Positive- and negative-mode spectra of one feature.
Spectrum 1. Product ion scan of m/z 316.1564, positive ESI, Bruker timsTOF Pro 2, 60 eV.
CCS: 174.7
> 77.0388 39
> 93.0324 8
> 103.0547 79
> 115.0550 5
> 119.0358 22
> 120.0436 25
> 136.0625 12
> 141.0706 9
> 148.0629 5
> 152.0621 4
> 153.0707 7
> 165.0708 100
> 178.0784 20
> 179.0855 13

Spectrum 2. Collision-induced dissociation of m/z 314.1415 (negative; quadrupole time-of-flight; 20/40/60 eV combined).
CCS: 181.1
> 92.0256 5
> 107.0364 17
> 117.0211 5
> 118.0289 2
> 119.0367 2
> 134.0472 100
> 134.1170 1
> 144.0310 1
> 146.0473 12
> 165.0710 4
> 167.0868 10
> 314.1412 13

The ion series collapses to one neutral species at 315.1491 from 316.1564 as [M+H]+; 315.1488 from 314.1415 as [M-H]-.
Formula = C19H17N5
Fragments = from the [M+H]+ precursor, 165.0708 C13H9+, 120.0436 C5H4N4+, 119.0358 C5H3N4+, 103.0547 C8H7+, 77.0388 C6H5+
Smiles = c1ccc(C(CNc2ncnc3nc[nH]c23)c2ccccc2)cc1
